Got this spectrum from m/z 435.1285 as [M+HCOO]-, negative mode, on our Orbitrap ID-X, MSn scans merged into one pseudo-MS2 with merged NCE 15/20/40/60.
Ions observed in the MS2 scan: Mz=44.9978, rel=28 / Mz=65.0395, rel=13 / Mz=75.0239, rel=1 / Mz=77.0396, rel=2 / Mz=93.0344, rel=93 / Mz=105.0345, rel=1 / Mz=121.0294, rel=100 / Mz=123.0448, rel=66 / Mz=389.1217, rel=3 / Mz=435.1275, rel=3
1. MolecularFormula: C20H22O8
2. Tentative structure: O=C(OCC1OC(Oc2ccccc2CO)C(O)C(O)C1O)c1ccccc1
3. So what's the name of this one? Populin
